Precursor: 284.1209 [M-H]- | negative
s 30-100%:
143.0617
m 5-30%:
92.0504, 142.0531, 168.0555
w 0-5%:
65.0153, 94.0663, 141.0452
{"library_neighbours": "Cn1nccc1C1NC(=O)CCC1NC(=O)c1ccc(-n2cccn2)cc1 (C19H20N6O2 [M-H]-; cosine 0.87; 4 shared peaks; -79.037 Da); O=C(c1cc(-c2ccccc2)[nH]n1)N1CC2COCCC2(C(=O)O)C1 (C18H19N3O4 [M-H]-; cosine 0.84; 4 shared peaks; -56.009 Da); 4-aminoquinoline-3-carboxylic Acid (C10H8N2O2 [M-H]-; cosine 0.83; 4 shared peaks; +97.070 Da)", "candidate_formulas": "C16H16FN3O (+1.5 ppm), C9H24N3O3PS (+2.0 ppm), C11H19N5O2S (+7.8 ppm), C11H22F2NO3P (-8.3 ppm); 22 CHNOPSFCl formulas within 10 ppm", "formula": "C16H16FN3O", "fragments": "168.0555 C10H6N3-; 143.0617 C9H7N2-; 142.0531 C9H6N2-; 92.0504 C6H6N-", "smiles": "O=C(c1c[nH]c(-c2ccccc2)n1)N1CC2C(CF)C2C1", "instrument": "Bruker timsTOF Pro 2", "collision_energy": "60 eV", "ccs": "171.7"}
